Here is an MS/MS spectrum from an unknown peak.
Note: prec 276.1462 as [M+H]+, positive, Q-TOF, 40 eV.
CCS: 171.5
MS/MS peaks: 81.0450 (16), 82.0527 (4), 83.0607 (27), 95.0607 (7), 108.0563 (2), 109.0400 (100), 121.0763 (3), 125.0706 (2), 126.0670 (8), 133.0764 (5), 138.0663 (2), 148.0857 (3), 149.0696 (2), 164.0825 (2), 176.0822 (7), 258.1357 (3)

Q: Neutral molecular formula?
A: C13H17N5O2
Q: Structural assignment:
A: Cn1cc(C2OCCC2NC(=O)c2cncn2C)cn1
